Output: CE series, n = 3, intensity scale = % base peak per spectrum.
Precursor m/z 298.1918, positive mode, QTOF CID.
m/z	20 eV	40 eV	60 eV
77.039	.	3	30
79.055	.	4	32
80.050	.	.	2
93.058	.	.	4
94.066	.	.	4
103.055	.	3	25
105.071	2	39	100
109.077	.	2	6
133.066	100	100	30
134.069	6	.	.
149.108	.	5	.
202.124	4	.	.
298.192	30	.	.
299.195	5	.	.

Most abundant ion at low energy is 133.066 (C9H9O+); at high energy it is 105.071 (C8H9+).
- Which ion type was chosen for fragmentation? [M+H]+
- Assigned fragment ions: 133.066 C9H9O+; 105.071 C8H9+; 103.055 C8H7+; 77.039 C6H5+
- Which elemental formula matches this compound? C18H23N3O
- Elucidated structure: Cc1ccc(C(=O)N2CCCC2c2c(C)n[nH]c2C)c(C)c1
